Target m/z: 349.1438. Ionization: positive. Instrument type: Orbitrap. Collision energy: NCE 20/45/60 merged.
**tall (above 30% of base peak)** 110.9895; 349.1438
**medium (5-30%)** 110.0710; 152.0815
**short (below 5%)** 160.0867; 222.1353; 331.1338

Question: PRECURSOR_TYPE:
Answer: [M+H]+
Question: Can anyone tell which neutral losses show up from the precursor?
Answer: H2O (water) to 331.1338
Question: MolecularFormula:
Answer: C15H20N6O2S
Question: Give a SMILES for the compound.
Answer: c1(C(=O)NCc2nc(N(C)C)nc(N3CCOCC3)n2)ccsc1
